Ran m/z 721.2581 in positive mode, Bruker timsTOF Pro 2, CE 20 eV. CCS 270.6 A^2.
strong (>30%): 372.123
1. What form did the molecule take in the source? [2M+Na]+
2. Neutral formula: C19H16FN5O
3. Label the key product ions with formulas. 372.123 C19H16FN5NaO+
4. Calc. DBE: 14
